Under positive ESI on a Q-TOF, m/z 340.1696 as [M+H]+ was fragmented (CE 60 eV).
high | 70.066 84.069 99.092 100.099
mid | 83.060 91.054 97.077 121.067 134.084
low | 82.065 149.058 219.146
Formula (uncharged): C16H25N3O3S
Double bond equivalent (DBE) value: 6
Any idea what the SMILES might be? CN1CCN(S(=O)(=O)c2cccc(NC(=O)C(C)(C)C)c2)CC1
Common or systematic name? 2,2-dimethyl-N-{3-[(4-methylpiperazin-1-yl)sulfonyl]phenyl}propanamide
